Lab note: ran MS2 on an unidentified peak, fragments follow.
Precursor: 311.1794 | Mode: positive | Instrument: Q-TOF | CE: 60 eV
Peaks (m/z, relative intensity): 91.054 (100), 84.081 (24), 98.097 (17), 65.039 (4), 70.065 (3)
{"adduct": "[M+H]+", "formula": "C16H26N2O2S", "smiles": "c1ccccc1CCC(C)NS(=O)(=O)N1CCCC(C)C1"}
